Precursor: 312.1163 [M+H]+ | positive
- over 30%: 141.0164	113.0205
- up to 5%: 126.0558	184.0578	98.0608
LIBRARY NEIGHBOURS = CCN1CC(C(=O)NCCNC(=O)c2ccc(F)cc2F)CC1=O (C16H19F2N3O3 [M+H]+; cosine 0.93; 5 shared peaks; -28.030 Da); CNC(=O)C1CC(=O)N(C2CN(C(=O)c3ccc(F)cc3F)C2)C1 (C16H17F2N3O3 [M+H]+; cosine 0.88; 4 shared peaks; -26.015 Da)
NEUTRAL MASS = 311.1081
FORMULA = C14H15F2N3O3
FRAGMENTS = 141.0164 C7H3F2O+, 113.0205 C6H3F2+
SMILES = O=C1CC(C(=O)NCCNC(=O)c2ccc(F)cc2F)CN1
NAME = 2,4-difluoro-N-{2-[(5-oxopyrrolidin-3-yl)formamido]ethyl}benzamide
INSTRUMENT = Bruker timsTOF Pro 2
COLLISION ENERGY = 60 eV
CCS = 163.3
